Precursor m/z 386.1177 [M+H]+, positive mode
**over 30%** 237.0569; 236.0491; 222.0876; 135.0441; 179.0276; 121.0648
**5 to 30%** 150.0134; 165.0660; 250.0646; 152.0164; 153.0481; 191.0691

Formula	C19H19N3O4S
Rdbe	12
Smiles	COc1ccc(C(=O)CSc2c(C)cnc3c2c(=O)n(C)c(=O)n3C)cc1
Instrument	Orbitrap ID-X
Collision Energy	60% (normalized)
